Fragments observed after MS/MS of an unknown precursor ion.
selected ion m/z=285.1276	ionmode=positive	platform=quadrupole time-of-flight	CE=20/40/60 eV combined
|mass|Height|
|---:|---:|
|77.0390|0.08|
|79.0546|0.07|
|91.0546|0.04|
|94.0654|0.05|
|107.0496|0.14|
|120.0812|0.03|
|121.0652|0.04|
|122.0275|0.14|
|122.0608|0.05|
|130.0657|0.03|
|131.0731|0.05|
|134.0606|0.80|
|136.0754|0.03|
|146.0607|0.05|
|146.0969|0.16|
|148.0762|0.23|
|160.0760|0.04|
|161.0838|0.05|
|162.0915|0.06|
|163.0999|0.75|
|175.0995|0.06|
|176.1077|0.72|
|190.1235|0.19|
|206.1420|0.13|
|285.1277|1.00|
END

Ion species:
[M+H]+
Molecular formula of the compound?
C13H20N2O3S
Tentative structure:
c1(C)ccc2c(c1)OC(C)CN2CCNS(C)(=O)=O
Which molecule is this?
N-[2-(2,7-dimethyl-3,4-dihydro-2H-1,4-benzoxazin-4-yl)ethyl]methanesulfonamide
